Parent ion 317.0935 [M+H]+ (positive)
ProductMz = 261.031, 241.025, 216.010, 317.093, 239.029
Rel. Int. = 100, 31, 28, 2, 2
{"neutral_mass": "316.0857", "formula": "C14H15F3N2OS", "fragments": "261.031 C10H8F3N2OS+, 241.025 C10H7F2N2OS+, 216.010 C9H5F3NS+", "groups": "amide, nitrile, thioether, benzene ring, trifluoromethyl", "smiles": "CC(C)(C)NC(=O)CSc1ccc(C#N)c(C(F)(F)F)c1", "instrument": "Bruker timsTOF Pro 2", "collision_energy": "20 eV", "ccs": "170.2"}
